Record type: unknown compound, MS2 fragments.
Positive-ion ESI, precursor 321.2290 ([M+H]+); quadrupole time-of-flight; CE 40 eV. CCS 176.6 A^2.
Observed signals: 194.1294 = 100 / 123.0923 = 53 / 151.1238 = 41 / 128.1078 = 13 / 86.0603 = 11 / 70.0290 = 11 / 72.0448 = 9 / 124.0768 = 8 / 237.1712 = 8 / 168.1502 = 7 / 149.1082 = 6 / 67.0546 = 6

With [M+H]+ as the ion type, we get M = 321.2290 - 1.0073 = 320.2217.
Got 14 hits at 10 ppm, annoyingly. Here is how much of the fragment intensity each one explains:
C17H28N4O2 +1.6 ppm, 100%
C10H25FN10O +6.4 ppm, 61%
C15H27F3N4 +9.2 ppm, 79%
C13H24N10 +9.9 ppm, 81%
m/z 128.1078 cannot arise from C13H24N10, but from C17H28N4O2 it is readily C7H14NO+.
Top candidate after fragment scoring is C17H28N4O2 at +1.6 ppm with RDBE 6.
What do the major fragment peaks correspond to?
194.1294 C10H16N3O+, loss of C7H13NO
151.1238 C9H15N2+, loss of C8H14N2O2
128.1078 C7H14NO+, loss of C10H15N3O
123.0923 C7H11N2+, loss of C10H18N2O2
86.0603 C4H8NO+, loss of C13H21N3O
72.0448 C3H6NO+, loss of C14H23N3O
70.0290 C3H4NO+, loss of C14H25N3O
Top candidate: 3-cyclopropyl-N-[3-(1,3,5-trimethyl-1H-pyrazol-4-yl)propyl]morpholine-4-carboxamide, C17H28N4O2, SMILES Cc1nn(C)c(C)c1CCCNC(=O)N1CCOCC1C1CC1
